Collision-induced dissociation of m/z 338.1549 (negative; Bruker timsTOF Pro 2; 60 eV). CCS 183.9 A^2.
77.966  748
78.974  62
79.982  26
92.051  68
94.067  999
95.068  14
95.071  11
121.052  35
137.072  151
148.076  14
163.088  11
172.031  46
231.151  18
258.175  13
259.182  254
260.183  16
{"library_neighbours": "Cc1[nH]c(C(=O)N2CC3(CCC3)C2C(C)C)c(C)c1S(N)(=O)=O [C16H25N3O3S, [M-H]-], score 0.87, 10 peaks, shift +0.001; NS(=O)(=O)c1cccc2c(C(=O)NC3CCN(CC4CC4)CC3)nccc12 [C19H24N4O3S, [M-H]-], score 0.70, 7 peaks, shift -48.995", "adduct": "[M-H]-", "formula": "C16H25N3O3S", "fragments": "259.182 C16H23N2O-; 172.031 C6H8N2O2S-; 137.072 C7H9N2O-; 121.052 C7H7NO-; 94.067 C6H8N-; 92.051 C6H6N-; 77.966 NO2S-", "rdbe": "6", "groups": "amide; sulfonamide; pyrrolidine", "smiles": "Cc1[nH]c(C(=O)N2CCCC2C2CCCC2)c(C)c1S(N)(=O)=O"}
